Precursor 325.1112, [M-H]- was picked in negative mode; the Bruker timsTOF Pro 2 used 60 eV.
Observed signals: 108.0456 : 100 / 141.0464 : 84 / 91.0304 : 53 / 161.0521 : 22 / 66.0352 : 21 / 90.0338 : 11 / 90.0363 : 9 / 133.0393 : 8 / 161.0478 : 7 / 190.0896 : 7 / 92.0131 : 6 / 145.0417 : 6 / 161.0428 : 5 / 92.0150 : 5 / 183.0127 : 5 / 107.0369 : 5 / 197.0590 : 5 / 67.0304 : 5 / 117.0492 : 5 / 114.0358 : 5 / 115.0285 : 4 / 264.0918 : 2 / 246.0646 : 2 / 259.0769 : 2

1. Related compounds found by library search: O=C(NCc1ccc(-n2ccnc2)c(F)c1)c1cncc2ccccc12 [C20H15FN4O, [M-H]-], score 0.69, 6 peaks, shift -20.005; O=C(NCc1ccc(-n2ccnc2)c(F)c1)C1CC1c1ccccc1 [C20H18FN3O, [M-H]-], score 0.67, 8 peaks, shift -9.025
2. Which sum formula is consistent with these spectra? C17H15FN4O2
3. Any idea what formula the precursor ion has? C17H14FN4O2-
4. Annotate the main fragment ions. 161.0521 C9H6FN2-; 133.0393 C7H5N2O-; 108.0456 C6H6NO-; 92.0131 C5H2NO-; 91.0304 C5H3N2-; 90.0338 C6H4N-; 67.0304 C3H3N2-; 66.0352 C4H4N-
5. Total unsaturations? 12
6. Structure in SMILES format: Cc1ccc(C(=O)NCc2ccc(-n3ccnc3)c(F)c2)c(=O)[nH]1
7. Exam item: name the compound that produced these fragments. N-{[3-fluoro-4-(1H-imidazol-1-yl)phenyl]methyl}-6-methyl-2-oxo-1,2-dihydropyridine-3-carboxamide
